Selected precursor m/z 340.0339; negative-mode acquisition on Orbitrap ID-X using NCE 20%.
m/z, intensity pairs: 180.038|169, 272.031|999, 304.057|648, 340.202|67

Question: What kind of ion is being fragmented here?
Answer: [M+Cl]-
Question: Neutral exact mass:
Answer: 305.0646
Question: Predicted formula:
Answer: C11H13F2N3O3S
Question: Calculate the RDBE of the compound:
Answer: 6
Question: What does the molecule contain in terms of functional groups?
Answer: methoxy, sulfonamide, benzene ring, imidazole, aryl fluoride
Question: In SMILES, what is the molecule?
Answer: COCCS(=O)(=O)NCc1nc2c(F)c(F)ccc2[nH]1
